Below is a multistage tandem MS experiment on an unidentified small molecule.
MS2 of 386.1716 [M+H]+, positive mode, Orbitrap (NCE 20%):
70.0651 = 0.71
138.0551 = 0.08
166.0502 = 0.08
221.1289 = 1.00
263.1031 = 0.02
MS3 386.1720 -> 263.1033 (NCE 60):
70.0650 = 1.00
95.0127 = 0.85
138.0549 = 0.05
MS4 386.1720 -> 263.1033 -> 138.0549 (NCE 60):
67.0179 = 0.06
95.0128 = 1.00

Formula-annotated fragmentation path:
C20H24N3O5+ -(C7H9NO)-> C13H15N2O4+ -(C6H7NO2)-> C7H8NO2+
Q: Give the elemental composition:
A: C20H23N3O5
Q: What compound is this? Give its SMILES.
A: COc1ccc(NC(=O)C2CCCN2C(=O)C(C)NC(=O)c2ccco2)cc1
